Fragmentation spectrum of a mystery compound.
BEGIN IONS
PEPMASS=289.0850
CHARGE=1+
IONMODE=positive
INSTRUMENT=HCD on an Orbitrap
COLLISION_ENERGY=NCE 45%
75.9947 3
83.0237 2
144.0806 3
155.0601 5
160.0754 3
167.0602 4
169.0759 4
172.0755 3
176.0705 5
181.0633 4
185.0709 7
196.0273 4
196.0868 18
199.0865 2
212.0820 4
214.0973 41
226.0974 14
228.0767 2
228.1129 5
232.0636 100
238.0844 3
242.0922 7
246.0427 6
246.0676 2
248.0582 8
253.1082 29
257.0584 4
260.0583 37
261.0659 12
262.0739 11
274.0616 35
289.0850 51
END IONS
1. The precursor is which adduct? [M+H]+
2. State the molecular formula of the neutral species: C14H13ClN4O
3. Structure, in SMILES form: Cc1ccc2c(c1)C(=O)N(C)c1cnc(Cl)nc1N2C
